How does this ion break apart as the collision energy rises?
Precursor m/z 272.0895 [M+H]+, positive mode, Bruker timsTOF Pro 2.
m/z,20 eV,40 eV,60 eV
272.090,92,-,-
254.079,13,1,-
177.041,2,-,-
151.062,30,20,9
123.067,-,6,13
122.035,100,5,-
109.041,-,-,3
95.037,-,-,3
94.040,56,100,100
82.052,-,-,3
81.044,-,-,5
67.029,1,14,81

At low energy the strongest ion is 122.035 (C5H4N3O+), but at high energy 94.040 (C4H4N3+) outgrows it.
What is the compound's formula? C11H9N7O2. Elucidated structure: Nc1nccnc1C(=O)Nc1nnc(-c2ccco2)[nH]1. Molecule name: 3-amino-N-[5-(furan-2-yl)-4H-1,2,4-triazol-3-yl]pyrazine-2-carboxamide.
